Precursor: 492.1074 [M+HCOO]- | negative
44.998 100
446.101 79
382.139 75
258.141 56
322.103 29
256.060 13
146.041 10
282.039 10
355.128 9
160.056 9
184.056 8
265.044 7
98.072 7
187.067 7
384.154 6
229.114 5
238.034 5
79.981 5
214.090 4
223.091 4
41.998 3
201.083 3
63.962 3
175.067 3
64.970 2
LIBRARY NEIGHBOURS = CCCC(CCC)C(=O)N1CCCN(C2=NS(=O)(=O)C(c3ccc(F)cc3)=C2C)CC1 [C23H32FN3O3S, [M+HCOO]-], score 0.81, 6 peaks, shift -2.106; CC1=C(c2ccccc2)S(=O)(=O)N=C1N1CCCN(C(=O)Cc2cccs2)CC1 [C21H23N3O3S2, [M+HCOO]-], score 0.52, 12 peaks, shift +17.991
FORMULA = C21H22FN3O3S2
DIAGNOSTIC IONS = 41.998 = cyanate
NAME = 1-{4-[5-(4-FLUOROPHENYL)-4-METHYL-1,1-DIOXIDO-3-ISOTHIAZOLYL]-1,4-DIAZEPAN-1-YL}-2-(3-THIENYL)ETHANONE
SMILES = CC1=C(c2ccc(F)cc2)S(=O)(=O)N=C1N1CCCN(C(=O)Cc2ccsc2)CC1
INSTRUMENT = Orbitrap ID-X
COLLISION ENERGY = merged NCE 15/20/60
